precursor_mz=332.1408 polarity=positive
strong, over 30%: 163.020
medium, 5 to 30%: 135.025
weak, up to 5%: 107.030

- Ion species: [M+H]+
- Possible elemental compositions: C17H18FN3O3 (+0.9 ppm), C10H24ClFN5O2P (-1.5 ppm), C13H22F4NO2P (+3.3 ppm), C16H23ClFNO3 (-4.6 ppm); 54 CHNOPSFCl formulas within 10 ppm
- Give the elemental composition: C17H18FN3O3
- What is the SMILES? O=C(c1ccc(F)c2occc12)N1CCCC(N2CCNC2=O)C1
- MS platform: Bruker timsTOF Pro 2
- Energy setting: 40 eV
- Collision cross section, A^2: 171.7
